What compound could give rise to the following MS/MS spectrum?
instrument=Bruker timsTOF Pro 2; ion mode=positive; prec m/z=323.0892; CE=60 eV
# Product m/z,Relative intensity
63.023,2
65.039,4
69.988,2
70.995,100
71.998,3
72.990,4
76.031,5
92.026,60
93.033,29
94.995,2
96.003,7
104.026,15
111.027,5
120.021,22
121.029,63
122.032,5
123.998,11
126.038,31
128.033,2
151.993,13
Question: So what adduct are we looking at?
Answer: [M+H]+
Question: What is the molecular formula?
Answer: C15H18N2O2S2
Question: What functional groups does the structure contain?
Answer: amide, benzene ring, thiazole
Question: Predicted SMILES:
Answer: CCc1nc(CN(C)C(=O)c2ccc(S(C)=O)cc2)cs1
